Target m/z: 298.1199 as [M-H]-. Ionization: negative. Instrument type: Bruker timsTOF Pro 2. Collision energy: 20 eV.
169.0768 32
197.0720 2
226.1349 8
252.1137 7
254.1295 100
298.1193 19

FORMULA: C16H17N3O3
PRECURSOR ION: C16H16N3O3-
FRAGMENTS: 254.1295 C15H16N3O-; 252.1137 C15H14N3O-; 226.1349 C14H16N3-; 169.0768 C11H9N2-
NEUTRAL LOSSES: CO2 (carbon dioxide) to 254.1295; CH2O2 (formic acid (or H2O + CO)) to 252.1137
RDBE: 10
SMILES: Cc1nc(-c2ccccc2)ncc1C(=O)N(C)C(C)C(=O)O
